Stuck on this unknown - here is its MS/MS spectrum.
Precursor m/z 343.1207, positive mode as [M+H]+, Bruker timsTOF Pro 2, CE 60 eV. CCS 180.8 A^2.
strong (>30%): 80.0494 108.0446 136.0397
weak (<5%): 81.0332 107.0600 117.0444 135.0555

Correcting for [M+H]+, the parent compound comes out at 343.1207 - 1.0073 = 342.1134 Da.
Taking C17H15FN4O3 from the 76 candidates at 10 ppm (+1.8 ppm error, RDBE 12).
Annotated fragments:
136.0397 C7H6NO2+, loss of C10H10FN3O
108.0446 C6H6NO+, loss of C11H10FN3O2
80.0494 C5H6N+, loss of C12H10FN3O3
Fragment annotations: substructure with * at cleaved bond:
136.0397 *C(=O)c1ccc(C)[nH]c1=O
108.0446 *c1ccc(C)[nH]c1=O
The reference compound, Cc1ccc(C(=O)NC(C)c2nc(-c3cccc(F)c3)no2)c(=O)[nH]1, has the formula C17H15FN4O3.
